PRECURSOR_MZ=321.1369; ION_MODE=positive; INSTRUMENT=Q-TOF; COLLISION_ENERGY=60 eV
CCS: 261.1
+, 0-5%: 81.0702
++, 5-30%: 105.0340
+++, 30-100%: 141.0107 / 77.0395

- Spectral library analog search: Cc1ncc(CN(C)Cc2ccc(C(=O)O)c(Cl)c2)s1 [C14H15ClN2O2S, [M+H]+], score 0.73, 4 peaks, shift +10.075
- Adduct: [M+H]+
- Mass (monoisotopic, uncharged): 320.1292
- What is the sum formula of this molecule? C17H21ClN2O2
- Informative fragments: 77.0395 = phenyl
- Annotated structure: CCOc1ccc(CNC(=O)C2(C#N)CCCCC2)cc1Cl
